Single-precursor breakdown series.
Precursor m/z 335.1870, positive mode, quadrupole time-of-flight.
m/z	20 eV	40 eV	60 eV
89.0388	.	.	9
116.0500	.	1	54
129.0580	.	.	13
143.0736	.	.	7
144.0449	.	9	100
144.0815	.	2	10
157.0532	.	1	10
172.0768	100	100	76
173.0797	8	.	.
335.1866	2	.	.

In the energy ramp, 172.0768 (C11H10NO+) starts as the base peak and 144.0449 (C9H6NO+) ends as it.
Adduct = [M+H]+
Fragments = 172.0768 C11H10NO+; 144.0449 C9H6NO+; 129.0580 C9H7N+; 116.0500 C8H6N+
Formula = C20H22N4O
Smiles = CCn1cc(C(=O)N2CCN(c3ccccn3)CC2)c2ccccc21
